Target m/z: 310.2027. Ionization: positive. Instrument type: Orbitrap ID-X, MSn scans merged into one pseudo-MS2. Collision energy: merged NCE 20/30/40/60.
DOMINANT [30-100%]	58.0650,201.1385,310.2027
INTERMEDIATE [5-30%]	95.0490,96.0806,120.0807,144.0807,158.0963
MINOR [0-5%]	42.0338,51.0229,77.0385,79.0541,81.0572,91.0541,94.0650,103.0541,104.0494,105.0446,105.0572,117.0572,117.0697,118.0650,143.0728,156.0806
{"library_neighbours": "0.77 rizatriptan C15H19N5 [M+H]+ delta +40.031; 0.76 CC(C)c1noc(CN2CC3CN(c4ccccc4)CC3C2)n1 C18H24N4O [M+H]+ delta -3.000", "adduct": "[M+H]+", "formula": "C18H23N5", "smiles": "c1ccc(N2CC3CN(Cc4nnc5n4CCC5)CC3C2)cc1"}
